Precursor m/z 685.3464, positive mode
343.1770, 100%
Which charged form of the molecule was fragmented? [2M+H]+. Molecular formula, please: C18H22N4O3. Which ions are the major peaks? 343.1770 C18H23N4O3+. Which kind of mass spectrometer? Bruker timsTOF Pro 2. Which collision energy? 20 eV. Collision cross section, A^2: 249.1.
